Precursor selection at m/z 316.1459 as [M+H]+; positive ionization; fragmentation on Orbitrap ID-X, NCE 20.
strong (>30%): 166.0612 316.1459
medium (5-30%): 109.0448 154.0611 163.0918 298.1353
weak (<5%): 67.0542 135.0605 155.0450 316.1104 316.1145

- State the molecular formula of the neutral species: C17H18FN3O2
- SMILES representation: COc1cc(C(=O)N2CCCC2Cc2ccc(F)cc2)ncn1
